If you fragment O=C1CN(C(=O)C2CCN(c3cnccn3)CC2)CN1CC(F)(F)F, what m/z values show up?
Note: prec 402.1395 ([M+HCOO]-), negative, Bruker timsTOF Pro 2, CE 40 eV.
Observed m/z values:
Large, >30% at m/z 231.124 [C12H15N4O-].
Medium, 5-30% at m/z 287.112 [C12H14F3N4O-]	269.106.
Small, <5% at m/z 118.029 [C7H4NO-]	190.048 [C8H7F3NO-].
CCS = 200.4
